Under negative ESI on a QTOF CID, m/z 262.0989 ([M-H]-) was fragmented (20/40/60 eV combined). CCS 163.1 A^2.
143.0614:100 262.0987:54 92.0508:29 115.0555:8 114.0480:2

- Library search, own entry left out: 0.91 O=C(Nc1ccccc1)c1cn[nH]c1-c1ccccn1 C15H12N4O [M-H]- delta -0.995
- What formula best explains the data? C16H13N3O
- Predicted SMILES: O=C(Nc1ccccc1)c1c[nH]nc1-c1ccccc1
